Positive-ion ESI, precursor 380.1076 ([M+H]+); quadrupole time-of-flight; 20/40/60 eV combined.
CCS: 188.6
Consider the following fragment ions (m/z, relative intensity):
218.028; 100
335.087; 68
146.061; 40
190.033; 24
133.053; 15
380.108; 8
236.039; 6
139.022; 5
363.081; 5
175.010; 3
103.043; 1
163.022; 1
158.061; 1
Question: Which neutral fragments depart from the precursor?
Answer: CH3NO (formamide (or NH3 + CO)) to 335.087
Question: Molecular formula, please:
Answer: C20H17N3O3S
Question: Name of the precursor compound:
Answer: (2S)-1-[2-(4-methoxyphenyl)-1,3-thiazole-4-carbonyl]-2,3-dihydro-1H-indole-2-carboxamide
Question: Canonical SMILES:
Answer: COc1ccc(-c2nc(C(=O)N3c4ccccc4CC3C(N)=O)cs2)cc1
